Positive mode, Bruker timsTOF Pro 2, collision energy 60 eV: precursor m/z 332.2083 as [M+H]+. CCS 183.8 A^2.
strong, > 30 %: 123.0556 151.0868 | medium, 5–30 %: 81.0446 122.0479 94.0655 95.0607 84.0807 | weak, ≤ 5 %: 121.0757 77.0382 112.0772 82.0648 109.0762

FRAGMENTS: 151.0868 C8H11N2O+, 123.0556 C6H7N2O+, 121.0757 C7H9N2+, 95.0607 C5H7N2+, 94.0655 C6H8N+, 84.0807 C5H10N+, 81.0446 C4H5N2+, 77.0382 C6H5+
FORMULA: C17H25N5O2
SMILES: CCn1nc(C)c(C(=O)NCC2CCCOC2c2cn[nH]c2)c1C
NAME: 1-ethyl-3,5-dimethyl-N-{[(2R,3S)-2-(1H-pyrazol-4-yl)oxan-3-yl]methyl}-1H-pyrazole-4-carboxamide
